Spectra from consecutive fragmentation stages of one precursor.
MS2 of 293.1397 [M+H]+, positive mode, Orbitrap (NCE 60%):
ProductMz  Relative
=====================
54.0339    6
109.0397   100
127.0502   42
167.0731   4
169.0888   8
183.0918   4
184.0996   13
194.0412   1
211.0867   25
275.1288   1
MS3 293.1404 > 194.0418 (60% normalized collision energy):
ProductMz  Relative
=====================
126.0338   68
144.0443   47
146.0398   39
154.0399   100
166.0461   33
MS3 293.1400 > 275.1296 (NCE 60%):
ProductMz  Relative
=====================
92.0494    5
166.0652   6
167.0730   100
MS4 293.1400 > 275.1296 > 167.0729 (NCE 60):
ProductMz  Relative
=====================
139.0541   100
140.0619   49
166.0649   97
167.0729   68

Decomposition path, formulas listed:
C17H17N4O+ -(H2O)-> C17H15N4+ -(C5H6N3)-> C12H9N+
Question: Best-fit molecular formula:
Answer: C17H16N4O
Question: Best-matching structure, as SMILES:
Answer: Cn1ccc(C(=O)Nc2ccc(Cc3ccncc3)cc2)n1
